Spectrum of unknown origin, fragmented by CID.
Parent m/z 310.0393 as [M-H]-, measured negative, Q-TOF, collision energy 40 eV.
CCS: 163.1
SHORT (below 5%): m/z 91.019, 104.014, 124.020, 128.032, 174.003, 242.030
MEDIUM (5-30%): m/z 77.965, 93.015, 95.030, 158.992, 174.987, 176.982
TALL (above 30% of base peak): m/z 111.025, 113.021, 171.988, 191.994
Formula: C11H15F2NO3S2
Rdbe: 4
Smiles: CSCC(C)(O)CNS(=O)(=O)c1ccc(F)cc1F
Name: 2,4-difluoro-N-[2-hydroxy-2-methyl-3-(methylsulfanyl)propyl]benzene-1-sulfonamide
